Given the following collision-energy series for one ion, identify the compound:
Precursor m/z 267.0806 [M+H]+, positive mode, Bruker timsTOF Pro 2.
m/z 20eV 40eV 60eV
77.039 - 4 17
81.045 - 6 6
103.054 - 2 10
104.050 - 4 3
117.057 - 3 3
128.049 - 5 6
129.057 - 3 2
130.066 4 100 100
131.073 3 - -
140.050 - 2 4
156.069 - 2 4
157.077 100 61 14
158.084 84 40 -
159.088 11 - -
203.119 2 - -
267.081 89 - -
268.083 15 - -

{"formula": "C12H14N2O3S", "name": "2-[(1-phenyl-1H-pyrazol-4-yl)methanesulfonyl]ethan-1-ol", "smiles": "O=S(=O)(CCO)Cc1cnn(-c2ccccc2)c1"}
